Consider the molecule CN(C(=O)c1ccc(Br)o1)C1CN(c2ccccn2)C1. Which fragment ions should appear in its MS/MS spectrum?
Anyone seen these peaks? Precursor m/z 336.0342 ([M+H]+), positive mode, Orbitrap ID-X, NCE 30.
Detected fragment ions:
# <5%
107.060	228.113	172.923	162.055
# 5-30%
256.108	185.955	241.981	318.024
# >30%
133.076	336.034
